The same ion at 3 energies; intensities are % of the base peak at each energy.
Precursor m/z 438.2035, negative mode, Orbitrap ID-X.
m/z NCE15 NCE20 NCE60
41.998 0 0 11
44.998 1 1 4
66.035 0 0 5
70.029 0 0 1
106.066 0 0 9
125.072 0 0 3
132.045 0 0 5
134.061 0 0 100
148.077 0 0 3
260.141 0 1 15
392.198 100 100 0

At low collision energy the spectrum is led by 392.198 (C23H26N3O3-); at high energy, 134.061 (C8H8NO-) takes over.
adduct	[M+HCOO]-
formula	C23H27N3O3
smiles	O=C(NC1CCN(C(=O)CCc2ccccc2)CC1)c1cc(C2CC2)[nH]c(=O)c1
